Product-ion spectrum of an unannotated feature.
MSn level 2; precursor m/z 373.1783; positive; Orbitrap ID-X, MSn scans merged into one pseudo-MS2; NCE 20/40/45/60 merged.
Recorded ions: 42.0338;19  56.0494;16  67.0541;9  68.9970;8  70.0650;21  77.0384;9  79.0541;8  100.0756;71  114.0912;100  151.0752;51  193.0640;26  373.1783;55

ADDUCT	[M+H]+
FORMULA	C17H28N2O5S
SMILES	CCOc1cc(S(=O)(=O)NCCN2CCOCC2)c(OCC)cc1C
